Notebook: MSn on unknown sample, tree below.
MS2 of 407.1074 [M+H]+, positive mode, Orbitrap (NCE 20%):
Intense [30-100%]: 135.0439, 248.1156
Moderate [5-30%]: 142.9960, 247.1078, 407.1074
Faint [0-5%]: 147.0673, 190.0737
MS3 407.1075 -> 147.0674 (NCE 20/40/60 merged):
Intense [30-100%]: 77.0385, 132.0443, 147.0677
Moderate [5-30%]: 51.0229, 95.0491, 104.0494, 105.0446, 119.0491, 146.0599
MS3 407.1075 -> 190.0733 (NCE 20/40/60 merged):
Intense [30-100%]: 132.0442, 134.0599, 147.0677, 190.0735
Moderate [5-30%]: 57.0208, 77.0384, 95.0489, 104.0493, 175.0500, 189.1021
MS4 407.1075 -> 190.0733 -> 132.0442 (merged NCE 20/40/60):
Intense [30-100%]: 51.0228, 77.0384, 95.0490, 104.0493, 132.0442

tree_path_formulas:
C19H20FN2O5S+ -(C10H11FNO4S)-> C9H9NO+
C19H20FN2O5S+ -(C9H10FO3S)-> C10H10N2O2+
FORMULA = C19H19FN2O5S
SMILES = c1cc(F)ccc1S(=O)(=O)c1nc(-c2ccc(OC)cc2)oc1NCCOC
